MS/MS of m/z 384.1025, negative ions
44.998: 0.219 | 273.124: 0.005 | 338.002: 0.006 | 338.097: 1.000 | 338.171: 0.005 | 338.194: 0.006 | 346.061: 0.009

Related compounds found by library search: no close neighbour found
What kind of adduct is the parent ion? [M+HCOO]-
Monoisotopic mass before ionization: 339.1041
Formulas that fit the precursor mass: C18H17N3O2S (+0.4 ppm), C10H18F5N3O2S (+0.9 ppm), C16H19FNO4P (+2.1 ppm), C13H17F4N3OS (+4.3 ppm); 40 CHNOPSFCl formulas within 5 ppm
Empirical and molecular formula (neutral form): C18H17N3O2S
What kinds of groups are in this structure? amide, pyridine, thiophene
Elucidated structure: CCOc1ccc(C(=O)NCc2cncc(-c3cccs3)c2)cn1
Instrument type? Orbitrap ID-X
CE: NCE 15%
